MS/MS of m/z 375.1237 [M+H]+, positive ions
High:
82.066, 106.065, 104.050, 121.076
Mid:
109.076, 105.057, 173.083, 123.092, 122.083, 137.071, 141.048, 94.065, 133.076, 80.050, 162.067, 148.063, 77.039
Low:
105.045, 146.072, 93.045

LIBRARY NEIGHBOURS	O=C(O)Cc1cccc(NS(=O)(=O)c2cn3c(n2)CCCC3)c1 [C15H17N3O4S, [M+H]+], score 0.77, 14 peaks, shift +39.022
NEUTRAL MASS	374.1161
CANDIDATE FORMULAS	C16H18N6O3S (+0.8 ppm), C15H20ClFN4O4 (+1.9 ppm), C12H22F3N4O2PS (+3.0 ppm); 131 CHNOPSFCl formulas within 10 ppm
FORMULA	C16H18N6O3S
SMILES	Cc1c(NS(=O)(=O)c2cn3c(n2)CCCC3)cccc1-n1cn[nH]c1=O
INSTRUMENT	Bruker timsTOF Pro 2
COLLISION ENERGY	60 eV
CCS	178.8
